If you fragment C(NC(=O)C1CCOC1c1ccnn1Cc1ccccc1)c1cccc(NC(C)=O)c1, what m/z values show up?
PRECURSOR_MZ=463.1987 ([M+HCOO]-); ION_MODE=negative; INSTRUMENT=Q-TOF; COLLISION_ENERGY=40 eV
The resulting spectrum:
147.0561 <7> = C8H7N2O-; 189.0665 <28> = C10H9N2O2-; 197.1083 <21> = C13H13N2-; 223.0875 <12> = C14H11N2O-; 225.1030 <16> = C14H13N2O-; 231.1139 <22> = C13H15N2O2-; 345.1717 <19> = C21H21N4O-; 387.1822 <100> = C23H23N4O2-
Ion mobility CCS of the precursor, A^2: 222.0
